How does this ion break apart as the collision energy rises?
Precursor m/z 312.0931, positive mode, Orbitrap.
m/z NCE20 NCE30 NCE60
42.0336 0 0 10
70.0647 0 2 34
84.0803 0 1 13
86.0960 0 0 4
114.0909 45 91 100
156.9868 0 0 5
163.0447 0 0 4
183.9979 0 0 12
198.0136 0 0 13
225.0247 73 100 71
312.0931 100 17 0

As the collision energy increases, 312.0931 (C14H19ClN3OS+) gives way to 114.0909 (C6H12NO+) as the dominant ion.
Q: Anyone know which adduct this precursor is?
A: [M+H]+
Q: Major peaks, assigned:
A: 225.0247 C10H10ClN2S+, 183.9979 C8H7ClNS+, 114.0909 C6H12NO+, 84.0803 C5H10N+, 70.0647 C4H8N+, 42.0336 C2H4N+
Q: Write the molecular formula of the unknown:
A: C14H18ClN3OS
Q: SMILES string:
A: Cc1cc(Cl)cc2sc(NCCN3CCOCC3)nc12
